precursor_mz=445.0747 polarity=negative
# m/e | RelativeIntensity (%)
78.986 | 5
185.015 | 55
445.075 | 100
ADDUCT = [M-H]-
FORMULA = C19H24Cl2N2O4S
FRAGMENTS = 78.986 CH3O2S-
CLASS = Sulfanilides
SMILES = CN(CCc1ccc(Cl)c(Cl)c1)CC(O)COc1ccc(NS(C)(=O)=O)cc1
INSTRUMENT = Orbitrap ID-X
COLLISION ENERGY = NCE 20%
